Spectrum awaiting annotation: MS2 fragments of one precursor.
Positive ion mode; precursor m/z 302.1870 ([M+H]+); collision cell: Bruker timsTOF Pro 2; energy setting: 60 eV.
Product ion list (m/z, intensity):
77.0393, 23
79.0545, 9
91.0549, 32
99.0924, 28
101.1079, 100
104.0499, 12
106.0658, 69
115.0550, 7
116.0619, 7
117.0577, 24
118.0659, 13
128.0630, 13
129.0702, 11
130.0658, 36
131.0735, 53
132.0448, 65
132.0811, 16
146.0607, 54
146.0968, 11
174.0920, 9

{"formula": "C17H23N3O2", "smiles": "CN1CCN(C(=O)Cc2cccc(NC(=O)C3CC3)c2)CC1"}
